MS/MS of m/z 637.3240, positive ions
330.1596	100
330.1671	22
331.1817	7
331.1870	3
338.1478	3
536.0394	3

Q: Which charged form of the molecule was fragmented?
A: [2M+Na]+
Q: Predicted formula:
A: C19H21N3O
Q: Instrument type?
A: Bruker timsTOF Pro 2
Q: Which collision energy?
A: 20 eV
Q: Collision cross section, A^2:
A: 268.7
